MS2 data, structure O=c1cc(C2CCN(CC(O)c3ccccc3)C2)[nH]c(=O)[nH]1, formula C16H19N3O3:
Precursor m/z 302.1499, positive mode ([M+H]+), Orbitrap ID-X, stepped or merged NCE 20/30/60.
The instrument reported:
large, > 30 % at m/z 284.139; 182.092; 153.066; 121.065; 103.054.
medium, 5–30 % at m/z 302.150; 165.066; 122.060; 110.060; 68.049.
